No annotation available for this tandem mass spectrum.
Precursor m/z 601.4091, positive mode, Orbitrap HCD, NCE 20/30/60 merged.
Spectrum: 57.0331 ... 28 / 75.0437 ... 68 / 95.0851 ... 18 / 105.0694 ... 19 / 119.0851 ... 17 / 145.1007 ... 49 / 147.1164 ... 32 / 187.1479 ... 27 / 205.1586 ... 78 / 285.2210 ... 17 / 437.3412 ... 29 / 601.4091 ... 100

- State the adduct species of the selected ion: [M+H-H2O]+
- Major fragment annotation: 205.1586 C14H21O+, 145.1007 C11H13+, 75.0437 C3H7O2+
- Peak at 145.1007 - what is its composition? C11H13+
- Proposed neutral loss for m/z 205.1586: C22H36O6
- Chemical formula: C36H58O8
- Anyone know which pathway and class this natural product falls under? Terpenoids / Triterpenoids
- Can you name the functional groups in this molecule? alcohol, glycoside
- Suggested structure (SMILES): CC1OC(OC2CCC3(C)C(CCC4(C)C3C=CC35OCC6(CCC(C)(C)CC63)C(O)CC45C)C2(C)CO)C(O)C(O)C1O
